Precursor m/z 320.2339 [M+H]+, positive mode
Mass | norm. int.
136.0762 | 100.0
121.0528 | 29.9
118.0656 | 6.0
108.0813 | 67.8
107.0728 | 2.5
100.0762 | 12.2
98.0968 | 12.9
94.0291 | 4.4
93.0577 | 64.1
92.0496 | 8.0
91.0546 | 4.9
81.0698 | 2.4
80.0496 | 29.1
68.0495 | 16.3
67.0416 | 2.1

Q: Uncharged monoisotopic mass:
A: 319.2260
Q: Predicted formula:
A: C18H29N3O2
Q: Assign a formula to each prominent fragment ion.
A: 136.0762 C8H10NO+; 108.0813 C7H10N+; 93.0577 C6H7N+
Q: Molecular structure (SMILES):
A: CC(C)c1[nH]ccc1C(=O)N1CCCC(CN2CCOCC2)C1
Q: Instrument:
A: Bruker timsTOF Pro 2
Q: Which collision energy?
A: 60 eV
Q: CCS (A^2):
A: 174.2
